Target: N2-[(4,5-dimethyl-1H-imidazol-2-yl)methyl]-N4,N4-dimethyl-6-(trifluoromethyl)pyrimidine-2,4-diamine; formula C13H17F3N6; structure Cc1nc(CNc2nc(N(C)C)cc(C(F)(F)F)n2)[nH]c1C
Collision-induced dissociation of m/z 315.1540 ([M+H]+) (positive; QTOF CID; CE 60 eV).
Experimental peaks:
{"mz": [68.0505, 97.0767, 109.0768, 138.0512, 158.0535, 161.0329, 165.0643, 167.0737, 187.0797, 207.0858],
 "intensity": [6.4, 2.5, 100.0, 2.8, 6.4, 3.3, 2.6, 2.9, 7.9, 7.7],
 "ion": ["", "C5H9N2+", "C6H9N2+", "", "C6H6F2N3+", "C6H4F3N2+", "", "C7H8FN4+", "C7H9F2N4+", "C7H10F3N4+"]}
CCS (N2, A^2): 169.8
